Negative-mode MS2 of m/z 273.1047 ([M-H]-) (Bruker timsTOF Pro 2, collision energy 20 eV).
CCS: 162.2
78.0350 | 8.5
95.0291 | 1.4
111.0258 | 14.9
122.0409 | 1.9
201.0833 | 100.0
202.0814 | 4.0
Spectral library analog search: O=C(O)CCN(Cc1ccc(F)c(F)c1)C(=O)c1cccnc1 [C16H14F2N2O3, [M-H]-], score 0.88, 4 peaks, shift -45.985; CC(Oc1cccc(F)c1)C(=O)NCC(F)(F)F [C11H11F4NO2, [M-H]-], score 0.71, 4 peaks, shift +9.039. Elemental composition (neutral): C15H15FN2O2. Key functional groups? amide, benzene ring, pyridine, aryl fluoride. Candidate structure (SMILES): c1cc(F)ccc1OC(C)C(=O)NCc1ccncc1.
